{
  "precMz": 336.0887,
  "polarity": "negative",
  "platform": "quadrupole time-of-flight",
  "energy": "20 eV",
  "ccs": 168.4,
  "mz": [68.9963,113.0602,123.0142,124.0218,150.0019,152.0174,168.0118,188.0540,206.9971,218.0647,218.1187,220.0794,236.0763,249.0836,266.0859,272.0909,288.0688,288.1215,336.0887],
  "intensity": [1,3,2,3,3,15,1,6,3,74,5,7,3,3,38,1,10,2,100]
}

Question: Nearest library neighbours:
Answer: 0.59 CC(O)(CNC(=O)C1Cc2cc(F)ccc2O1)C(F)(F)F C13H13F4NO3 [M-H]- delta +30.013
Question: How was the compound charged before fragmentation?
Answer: [M-H]-
Question: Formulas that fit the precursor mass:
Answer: C14H18F3NO3S (+0.1 ppm), C9H22ClFN3O5P (-2.9 ppm), C11H20ClN5O3S (-4.6 ppm); 77 CHNOPSFCl formulas within 10 ppm
Question: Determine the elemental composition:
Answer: C14H18F3NO3S
Question: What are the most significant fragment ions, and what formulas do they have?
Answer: 288.0688 C13H13F3NOS-; 266.0859 C13H16NO3S-; 218.1187 C13H16NO2-; 218.0647 C12H12NOS-; 206.9971 C7H4F3NOS-; 152.0174 C7H6NOS-
Question: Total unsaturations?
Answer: 5
Question: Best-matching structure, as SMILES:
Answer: O=S(c1ccccc1NCC1(CO)CCOCC1)C(F)(F)F
